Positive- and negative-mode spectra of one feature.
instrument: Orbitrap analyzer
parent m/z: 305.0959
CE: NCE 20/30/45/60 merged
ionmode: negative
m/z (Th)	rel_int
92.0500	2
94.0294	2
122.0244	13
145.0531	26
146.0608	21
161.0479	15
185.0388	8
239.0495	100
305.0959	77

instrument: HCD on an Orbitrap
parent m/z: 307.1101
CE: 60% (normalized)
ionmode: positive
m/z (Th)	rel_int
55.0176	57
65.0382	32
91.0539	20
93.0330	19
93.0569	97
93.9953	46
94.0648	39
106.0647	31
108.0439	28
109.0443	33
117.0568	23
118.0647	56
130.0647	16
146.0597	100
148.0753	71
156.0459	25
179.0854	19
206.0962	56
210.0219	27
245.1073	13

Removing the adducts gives 306.1032 from 305.0959 as [M-H]-, 306.1028 from 307.1101 as [M+H]+.
Formula	C15H18N2O3S
Fragments	from the [M-H]- precursor, 239.0495 C10H11N2O3S-, 185.0388 C7H9N2O2S-, 146.0608 C9H8NO-, 145.0531 C9H7NO-
Smiles	CNS(=O)(=O)c1ccc(NC(=O)C2CC3C=CC2C3)cc1
